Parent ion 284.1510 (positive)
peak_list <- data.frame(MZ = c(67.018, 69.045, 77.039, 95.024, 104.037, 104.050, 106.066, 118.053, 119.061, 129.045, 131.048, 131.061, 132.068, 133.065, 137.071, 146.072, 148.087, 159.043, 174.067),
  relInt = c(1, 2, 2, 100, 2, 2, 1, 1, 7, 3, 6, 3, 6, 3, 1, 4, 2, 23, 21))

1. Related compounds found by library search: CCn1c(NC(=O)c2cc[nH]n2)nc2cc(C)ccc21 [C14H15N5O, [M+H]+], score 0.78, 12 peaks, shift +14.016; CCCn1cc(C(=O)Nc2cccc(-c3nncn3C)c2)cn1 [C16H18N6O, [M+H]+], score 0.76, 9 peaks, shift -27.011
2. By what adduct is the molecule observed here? [M+H]+
3. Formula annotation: C15H17N5O
4. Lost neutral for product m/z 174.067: C6H10N2
5. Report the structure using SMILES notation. CCCn1nccc1C(=O)Nc1nc2ccccc2n1C
6. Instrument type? Bruker timsTOF Pro 2
7. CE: 60 eV
8. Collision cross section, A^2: 169.8
